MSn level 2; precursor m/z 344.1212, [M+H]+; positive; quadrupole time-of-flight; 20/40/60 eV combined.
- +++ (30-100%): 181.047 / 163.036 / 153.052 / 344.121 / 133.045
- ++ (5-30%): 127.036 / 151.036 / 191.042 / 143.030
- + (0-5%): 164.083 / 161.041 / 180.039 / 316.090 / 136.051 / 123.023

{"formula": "C18H15F2N3O2", "fragments": "191.042 C10H5F2N2+, 153.052 C9H7F2+, 151.036 C9H5F2+, 133.045 C9H6F+, 127.036 C7H5F2+", "groups": "benzene ring; aryl fluoride", "smiles": "Fc1ccc(C2CC2c2nc(-c3coc(C4CCC4)n3)no2)c(F)c1"}
